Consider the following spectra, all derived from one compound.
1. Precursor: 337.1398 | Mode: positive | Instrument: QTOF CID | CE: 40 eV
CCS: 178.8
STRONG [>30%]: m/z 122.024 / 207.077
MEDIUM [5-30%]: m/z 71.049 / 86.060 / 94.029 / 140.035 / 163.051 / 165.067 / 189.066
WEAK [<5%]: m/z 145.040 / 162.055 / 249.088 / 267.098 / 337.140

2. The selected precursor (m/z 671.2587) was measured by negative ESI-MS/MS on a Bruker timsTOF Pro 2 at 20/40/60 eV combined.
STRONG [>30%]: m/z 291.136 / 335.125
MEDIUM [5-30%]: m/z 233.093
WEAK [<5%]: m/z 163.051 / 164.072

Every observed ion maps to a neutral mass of 336.1325 from 337.1398 as [M+H]+; 336.1330 from 671.2587 as [2M-H]-.
MolecularFormula: C16H20N2O6
Which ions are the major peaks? from the [2M-H]- precursor, 335.125 C16H19N2O6-, 291.136 C15H19N2O4-, 233.093 C12H13N2O3-, 164.072 C9H10NO2-
What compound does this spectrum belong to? 2-{4-[2-(oxolan-3-yloxy)pyridine-4-carbonyl]morpholin-3-yl}acetic acid
Putative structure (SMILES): O=C(O)CC1COCCN1C(=O)c1ccnc(OC2CCOC2)c1
